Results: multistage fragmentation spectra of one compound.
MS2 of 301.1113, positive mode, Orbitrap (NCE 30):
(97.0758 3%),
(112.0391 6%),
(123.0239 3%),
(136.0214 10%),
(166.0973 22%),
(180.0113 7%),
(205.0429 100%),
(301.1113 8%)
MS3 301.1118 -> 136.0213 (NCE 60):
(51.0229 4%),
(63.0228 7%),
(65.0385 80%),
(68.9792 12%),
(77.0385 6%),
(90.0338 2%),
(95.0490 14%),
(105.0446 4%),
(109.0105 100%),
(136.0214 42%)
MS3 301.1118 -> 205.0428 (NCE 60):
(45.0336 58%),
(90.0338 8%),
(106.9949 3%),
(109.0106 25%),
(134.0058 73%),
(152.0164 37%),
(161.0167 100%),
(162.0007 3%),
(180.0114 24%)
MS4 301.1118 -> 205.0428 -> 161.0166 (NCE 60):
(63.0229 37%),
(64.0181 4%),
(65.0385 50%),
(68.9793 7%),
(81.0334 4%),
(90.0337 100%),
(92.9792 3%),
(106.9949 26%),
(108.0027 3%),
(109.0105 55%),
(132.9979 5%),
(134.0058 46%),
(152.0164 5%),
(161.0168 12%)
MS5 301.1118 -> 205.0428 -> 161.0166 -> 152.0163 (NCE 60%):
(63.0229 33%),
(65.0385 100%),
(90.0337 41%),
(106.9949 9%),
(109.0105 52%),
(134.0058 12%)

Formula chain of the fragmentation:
C15H17N4OS+ -(C8H11N3O)-> C7H6NS+
C15H17N4OS+ -(C5H8N2)-> C10H9N2OS+ -(C2H4O)-> C8H5N2S+
Which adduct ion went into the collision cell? [M+H]+
Empirical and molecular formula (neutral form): C15H16N4OS
Propose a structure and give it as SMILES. Cc1cc(C)n(CCNC(=O)c2nc3ccccc3s2)n1
